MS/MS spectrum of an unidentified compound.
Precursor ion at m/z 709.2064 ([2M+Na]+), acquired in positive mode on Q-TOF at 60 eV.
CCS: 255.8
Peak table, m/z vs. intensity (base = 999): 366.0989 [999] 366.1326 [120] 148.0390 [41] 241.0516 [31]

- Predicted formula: C18H18ClN3O2
- Top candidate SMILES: O=C(CN1CCCC1=O)NC(c1cccc(Cl)c1)c1ccccn1
